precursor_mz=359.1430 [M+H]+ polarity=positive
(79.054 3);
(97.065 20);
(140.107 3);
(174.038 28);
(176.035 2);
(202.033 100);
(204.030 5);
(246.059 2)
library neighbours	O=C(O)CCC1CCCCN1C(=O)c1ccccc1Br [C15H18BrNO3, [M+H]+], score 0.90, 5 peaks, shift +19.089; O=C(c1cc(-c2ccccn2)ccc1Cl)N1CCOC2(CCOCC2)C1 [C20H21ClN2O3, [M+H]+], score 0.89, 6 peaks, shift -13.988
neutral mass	358.1351
formula	C19H22N2O3S
fragments	202.033 C11H8NOS+; 174.038 C10H8NS+; 97.065 C6H9O+
groups	amide; benzene ring; morpholine; thiazole
smiles	c1ccc(-c2csc(C)n2)cc1C(=O)N1CCOC2(CCCOC2)C1
instrument	Bruker timsTOF Pro 2
collision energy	40 eV
ccs	179.3
